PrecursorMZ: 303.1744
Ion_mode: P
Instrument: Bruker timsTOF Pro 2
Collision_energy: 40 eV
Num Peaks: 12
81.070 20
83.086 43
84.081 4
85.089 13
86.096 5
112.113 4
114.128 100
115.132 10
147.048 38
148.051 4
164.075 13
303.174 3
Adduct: [M+H]+
Formula: C14H26N2O3S
Fragments: 164.075 C6H14NO2S+, 147.048 C6H11O2S+, 114.128 C7H16N+, 86.096 C5H12N+, 85.089 C5H11N+, 84.081 C5H10N+, 83.086 C6H11+, 81.070 C6H9+
Groups: sulfone; urea
Smiles: CC(N(C)C(=O)NCC1CCS(=O)(=O)CC1)C1(C)CC1
